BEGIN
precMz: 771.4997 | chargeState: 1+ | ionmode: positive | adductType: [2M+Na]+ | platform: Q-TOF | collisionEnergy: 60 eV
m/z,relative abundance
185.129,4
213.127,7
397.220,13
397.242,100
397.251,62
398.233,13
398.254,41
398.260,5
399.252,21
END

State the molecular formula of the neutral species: C22H34N2O3
Give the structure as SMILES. CCOc1ccccc1C(CC(C)C)NC(=O)N1CCC2(CCCOC2)C1
